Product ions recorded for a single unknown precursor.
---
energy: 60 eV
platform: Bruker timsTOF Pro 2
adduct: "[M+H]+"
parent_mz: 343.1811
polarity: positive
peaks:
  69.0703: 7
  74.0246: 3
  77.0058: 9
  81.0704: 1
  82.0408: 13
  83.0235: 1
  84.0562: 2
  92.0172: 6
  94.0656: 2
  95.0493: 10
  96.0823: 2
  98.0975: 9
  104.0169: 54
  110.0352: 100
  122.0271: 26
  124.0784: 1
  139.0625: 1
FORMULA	C15H26N4O3S
SMILES	CC(C)(C)n1cc(NC(=O)N2CCC(C)(C)S(=O)(=O)CC2)cn1
